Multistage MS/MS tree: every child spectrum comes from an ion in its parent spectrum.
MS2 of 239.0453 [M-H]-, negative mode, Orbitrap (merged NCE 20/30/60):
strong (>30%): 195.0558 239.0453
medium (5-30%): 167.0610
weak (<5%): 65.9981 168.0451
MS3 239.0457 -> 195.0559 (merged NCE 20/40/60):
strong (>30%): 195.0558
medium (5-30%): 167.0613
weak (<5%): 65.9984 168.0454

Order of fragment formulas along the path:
C13H7N2O3- -(CO2)-> C12H7N2O-
Formula: C13H8N2O3
Name: 1,4-DPCA
Smiles: O=C(O)c1c[nH]c2c(ccc3cccnc32)c1=O
